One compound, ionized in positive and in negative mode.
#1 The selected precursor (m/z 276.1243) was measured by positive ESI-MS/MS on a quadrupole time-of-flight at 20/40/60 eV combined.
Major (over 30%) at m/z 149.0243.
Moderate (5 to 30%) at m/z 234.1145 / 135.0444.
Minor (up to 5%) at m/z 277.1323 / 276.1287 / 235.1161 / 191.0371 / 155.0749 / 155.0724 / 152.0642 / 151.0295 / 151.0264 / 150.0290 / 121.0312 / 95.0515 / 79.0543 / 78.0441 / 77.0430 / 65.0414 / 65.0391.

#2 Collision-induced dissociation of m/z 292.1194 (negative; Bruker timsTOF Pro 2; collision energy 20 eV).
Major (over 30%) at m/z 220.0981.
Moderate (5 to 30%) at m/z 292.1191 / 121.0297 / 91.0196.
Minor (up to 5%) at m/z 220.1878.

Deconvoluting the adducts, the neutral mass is 293.1276 from 276.1243 as [M+H-H2O]+; 293.1267 from 292.1194 as [M-H]-.
formula: C15H19NO5
fragments: from the [M-H]- precursor, 220.0981 C12H14NO3-, 121.0297 C7H5O2-, 91.0196 C6H3O-
smiles: CC(C)CN(CCC(=O)O)C(=O)c1cccc2c1OCO2
